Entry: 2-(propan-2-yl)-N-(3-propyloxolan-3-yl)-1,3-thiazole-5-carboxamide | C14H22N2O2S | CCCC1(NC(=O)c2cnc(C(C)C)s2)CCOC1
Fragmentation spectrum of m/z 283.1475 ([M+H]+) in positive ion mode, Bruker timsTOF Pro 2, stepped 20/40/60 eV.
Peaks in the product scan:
Peak: 283.149 / 100
Peak: 128.054 / 32
Peak: 113.030 / 31
Peak: 171.059 / 31
Peak: 112.022 / 23
Peak: 156.036 / 6
Peak: 155.028 / 5
Peak: 86.006 / 3
Ion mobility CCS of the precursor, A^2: 172.9
